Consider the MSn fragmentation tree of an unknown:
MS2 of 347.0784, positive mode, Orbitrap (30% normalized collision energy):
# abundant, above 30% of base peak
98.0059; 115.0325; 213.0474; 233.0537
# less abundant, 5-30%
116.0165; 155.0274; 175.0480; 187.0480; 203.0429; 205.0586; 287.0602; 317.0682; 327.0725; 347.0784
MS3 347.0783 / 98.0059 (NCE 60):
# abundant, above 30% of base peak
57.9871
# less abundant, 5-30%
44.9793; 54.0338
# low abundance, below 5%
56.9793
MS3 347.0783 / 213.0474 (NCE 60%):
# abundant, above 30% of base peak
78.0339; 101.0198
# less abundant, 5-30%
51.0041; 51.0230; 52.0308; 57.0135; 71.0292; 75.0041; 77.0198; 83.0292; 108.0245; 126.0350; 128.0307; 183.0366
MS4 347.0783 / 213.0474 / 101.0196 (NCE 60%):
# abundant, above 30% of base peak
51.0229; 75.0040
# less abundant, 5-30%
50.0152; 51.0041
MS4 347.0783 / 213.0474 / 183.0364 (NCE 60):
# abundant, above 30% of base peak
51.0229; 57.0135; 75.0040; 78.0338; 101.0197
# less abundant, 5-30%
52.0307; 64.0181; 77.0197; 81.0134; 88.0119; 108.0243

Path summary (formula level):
C13H14F3N4O2S+, minus C9H10F3N3O2 gives C4H4NS+
C13H14F3N4O2S+, minus C4H7FN2S gives C9H7F2N2O2+, minus CH2O gives C8H5F2N2O+
Ionization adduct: [M+H]+. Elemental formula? C13H13F3N4O2S. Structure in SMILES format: C1OCCc2c1c(C(F)(F)F)nn2CC(=O)NCc1nccs1.
